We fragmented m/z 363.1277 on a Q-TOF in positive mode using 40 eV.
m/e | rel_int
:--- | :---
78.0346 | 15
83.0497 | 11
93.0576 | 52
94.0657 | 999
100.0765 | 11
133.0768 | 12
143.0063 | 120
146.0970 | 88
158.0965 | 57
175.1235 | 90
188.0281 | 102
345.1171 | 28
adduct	[M+H]+
neutral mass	362.1197
precursor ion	C19H21ClFN2O2+
fragments	188.0281 C8H8ClFNO+; 143.0063 C7H5ClF+; 94.0657 C6H8N+
formula	C19H20ClFN2O2
rdbe	10
groups	amide, alcohol, benzene ring, pyridine, piperidine, aryl fluoride, aryl chloride
smiles	O=C(Cc1ccc(F)cc1Cl)N1CCC(O)(Cc2ccncc2)CC1
